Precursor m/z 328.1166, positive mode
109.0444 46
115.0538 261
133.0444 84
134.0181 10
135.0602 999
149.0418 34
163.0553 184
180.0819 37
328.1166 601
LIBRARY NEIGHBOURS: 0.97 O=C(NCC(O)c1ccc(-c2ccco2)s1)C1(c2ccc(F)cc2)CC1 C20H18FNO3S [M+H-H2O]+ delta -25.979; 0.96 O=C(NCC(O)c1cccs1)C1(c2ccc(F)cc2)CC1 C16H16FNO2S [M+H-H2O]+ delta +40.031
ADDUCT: [M+H-H2O]+
FORMULA: C19H20FNO2S
FRAGMENTS: 163.0553 C10H8FO+; 135.0602 C9H8F+; 115.0538 C9H7+
DIAGNOSTIC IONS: 109.0444 = fluorobenzyl
GROUPS: amide, alcohol, benzene ring, thiophene, aryl fluoride
SMILES: c1(F)ccc(C2(C(=O)NCC3(O)CCCc4sccc43)CC2)cc1
INSTRUMENT: Orbitrap ID-X
COLLISION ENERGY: stepped or merged NCE 20/30/60
